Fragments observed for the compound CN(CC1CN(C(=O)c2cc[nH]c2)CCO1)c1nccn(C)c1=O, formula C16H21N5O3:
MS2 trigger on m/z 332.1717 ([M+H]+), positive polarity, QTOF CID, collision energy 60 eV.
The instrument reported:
66.034 4
80.050 5
94.029 100
111.056 16
125.071 4
140.082 3
152.082 17
178.098 7
CCS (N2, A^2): 174.7
